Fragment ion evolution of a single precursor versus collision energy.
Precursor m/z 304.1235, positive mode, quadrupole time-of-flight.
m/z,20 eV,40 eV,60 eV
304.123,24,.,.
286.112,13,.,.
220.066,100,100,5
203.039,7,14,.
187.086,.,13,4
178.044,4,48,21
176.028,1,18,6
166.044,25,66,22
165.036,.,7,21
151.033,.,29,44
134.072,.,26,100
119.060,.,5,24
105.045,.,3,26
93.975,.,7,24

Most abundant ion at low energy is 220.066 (C9H10N5S+); at high energy it is 134.072 (C7H8N3+).
How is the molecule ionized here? [M+H]+. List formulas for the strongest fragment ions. 286.112 C14H16N5S+; 220.066 C9H10N5S+; 203.039 C9H7N4S+; 178.044 C8H8N3S+; 176.028 C8H6N3S+; 166.044 C7H8N3S+; 151.033 C7H7N2S+; 134.072 C7H8N3+. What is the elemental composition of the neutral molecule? C14H17N5OS. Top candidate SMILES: CCCCc1nc(CSc2nnc(C)c(C)c2C#N)no1.
